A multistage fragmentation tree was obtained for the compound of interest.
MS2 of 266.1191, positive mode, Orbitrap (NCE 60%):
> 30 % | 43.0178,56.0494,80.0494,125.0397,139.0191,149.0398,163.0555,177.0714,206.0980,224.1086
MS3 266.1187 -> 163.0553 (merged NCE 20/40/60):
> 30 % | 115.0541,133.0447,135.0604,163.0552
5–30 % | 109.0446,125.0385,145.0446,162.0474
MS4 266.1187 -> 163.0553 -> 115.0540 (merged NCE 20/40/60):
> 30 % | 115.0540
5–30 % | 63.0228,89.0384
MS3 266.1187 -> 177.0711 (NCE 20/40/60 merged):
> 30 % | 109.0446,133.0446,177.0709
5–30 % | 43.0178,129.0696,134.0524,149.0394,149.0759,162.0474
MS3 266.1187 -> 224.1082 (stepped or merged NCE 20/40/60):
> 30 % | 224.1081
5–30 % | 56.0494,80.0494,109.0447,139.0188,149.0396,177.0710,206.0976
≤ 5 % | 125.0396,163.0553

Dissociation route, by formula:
C14H17FNO3+ -(C4H9NO2)-> C10H8FO+ -(CHFO)-> C9H7+
C14H17FNO3+ -(C3H7NO2)-> C11H10FO+
C14H17FNO3+ -(C2H2O)-> C12H15FNO2+
Which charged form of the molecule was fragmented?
[M+H]+
Determine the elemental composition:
C14H16FNO3
Compound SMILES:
Fc1ccc(O)c(C(=O)C2CCN(C(C)=O)CC2)c1
